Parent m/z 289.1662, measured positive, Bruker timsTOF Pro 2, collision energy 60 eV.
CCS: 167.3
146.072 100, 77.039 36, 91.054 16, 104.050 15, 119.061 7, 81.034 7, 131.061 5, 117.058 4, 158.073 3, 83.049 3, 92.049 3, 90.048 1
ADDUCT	[M+H]+
CANDIDATE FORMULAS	C7H22ClFN8O (0.0 ppm), C15H20N4O2 (+1.0 ppm), C8H20N10S (-1.3 ppm); 15 CHNOPSFCl formulas within 10 ppm
FORMULA	C15H20N4O2
FRAGMENTS	158.073 C9H8N3+, 146.072 C8H8N3+, 81.034 C5H5O+, 77.039 C6H5+
DIAGNOSTIC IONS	77.039 = phenyl
SMILES	COC1(CNCc2nncn2-c2ccccc2)CCOC1
